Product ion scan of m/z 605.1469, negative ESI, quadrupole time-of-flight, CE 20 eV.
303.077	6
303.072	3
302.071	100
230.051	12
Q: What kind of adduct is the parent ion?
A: [2M-H]-
Q: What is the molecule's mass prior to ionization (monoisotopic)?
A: 303.0777
Q: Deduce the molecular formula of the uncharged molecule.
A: C12H17NO6S
Q: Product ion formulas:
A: 302.071 C12H16NO6S-
